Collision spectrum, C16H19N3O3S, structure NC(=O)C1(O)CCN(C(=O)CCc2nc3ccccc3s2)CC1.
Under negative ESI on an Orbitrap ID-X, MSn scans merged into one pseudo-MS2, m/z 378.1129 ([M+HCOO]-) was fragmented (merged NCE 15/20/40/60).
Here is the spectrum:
332.1074; 100 | 205.0442; 72 | 143.0826; 51 | 44.9978; 40 | 124.0227; 32 | 134.0071; 30 | 41.9984; 24 | 69.0345; 5 | 57.9757; 5 | 44.0140; 5 | 287.0858; 4 | 98.0612; 3 | 41.0031; 3 | 123.0149; 3 | 217.0441; 2
